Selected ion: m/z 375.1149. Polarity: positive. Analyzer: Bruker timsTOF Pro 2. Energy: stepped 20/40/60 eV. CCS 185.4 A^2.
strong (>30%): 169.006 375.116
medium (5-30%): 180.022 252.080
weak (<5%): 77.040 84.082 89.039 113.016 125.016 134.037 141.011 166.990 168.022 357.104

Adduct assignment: [M+H]+
Candidate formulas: C19H16F2N2O4 (-0.5 ppm), C11H20F2N4O6S (+1.2 ppm), C20H20FO4P (-1.9 ppm), C16H23ClN2O4S (+2.5 ppm), C16H20F2N2O4S (-9.5 ppm); 136 CHNOPSFCl formulas within 10 ppm
Q: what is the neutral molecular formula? C16H23ClN2O4S
Give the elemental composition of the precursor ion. C16H24ClN2O4S+
Peak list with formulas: 252.080 C13H15ClNO2+, 180.022 C9H7ClNO+, 169.006 C8H6ClO2+
Is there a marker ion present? 125.016 = chlorobenzyl, 84.082 = tetrahydropyridinium (piperidine type), 77.040 = phenyl
SMILES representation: CCCS(=O)(=O)NC1CCN(Cc2c(Cl)cccc2C(=O)O)CC1
Identify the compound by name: 3-chloro-2-{[4-(propane-1-sulfonamido)piperidin-1-yl]methyl}benzoic acid
